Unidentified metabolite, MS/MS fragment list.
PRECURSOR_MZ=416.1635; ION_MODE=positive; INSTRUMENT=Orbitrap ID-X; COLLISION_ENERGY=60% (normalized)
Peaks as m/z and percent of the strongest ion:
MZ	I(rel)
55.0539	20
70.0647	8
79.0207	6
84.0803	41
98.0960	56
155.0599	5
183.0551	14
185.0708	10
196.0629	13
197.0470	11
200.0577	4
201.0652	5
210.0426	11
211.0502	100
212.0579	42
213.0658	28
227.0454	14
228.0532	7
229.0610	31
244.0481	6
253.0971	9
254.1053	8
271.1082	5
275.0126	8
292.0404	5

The [M+H]+ assignment implies a neutral mass of 416.1635 - 1.0073 = 415.1562 Da.
78 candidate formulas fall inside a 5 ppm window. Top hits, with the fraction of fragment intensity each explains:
C19H27F2N3OS2 -0.3 ppm, 96%
C21H25N3O4S -0.9 ppm, 97%
C17H29F3NO3PS +1.1 ppm, 94%
Coverage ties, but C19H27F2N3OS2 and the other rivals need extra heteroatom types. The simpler C21H25N3O4S is right (-0.9 ppm; RDBE 11).
Reading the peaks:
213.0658 C12H9N2O2+, loss of C9H17NO2S
212.0579 C12H8N2O2+, loss of C9H18NO2S
211.0502 C12H7N2O2+, loss of C9H19NO2S
183.0551 C11H7N2O+, loss of C10H19NO3S
98.0960 C6H12N+, loss of C15H14N2O4S
84.0803 C5H10N+, loss of C16H16N2O4S; tetrahydropyridinium (piperidine type)
55.0539 C4H7+, loss of C17H19N3O4S
Parts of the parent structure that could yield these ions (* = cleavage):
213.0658 *c1ccc2c(c1)C(=O)N(*)c1ncccc1O2
212.0579 *c1ccc2c(c1)C(=O)N(*)c1ncccc1O2
211.0502 *c1ccc2c(c1)C(=O)N(*)c1ncccc1O2
98.0960 *N1CCCCC1C
Taken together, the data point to 8-[(2-METHYLPIPERIDINO)SULFONYL]-11-PROPYLPYRIDO[3,2-B][1,4]BENZOXAZEPIN-10(11H)-ONE (C21H25N3O4S; CCCN1C(=O)c2cc(S(=O)(=O)N3CCCCC3C)ccc2Oc2cccnc21).
Isomeric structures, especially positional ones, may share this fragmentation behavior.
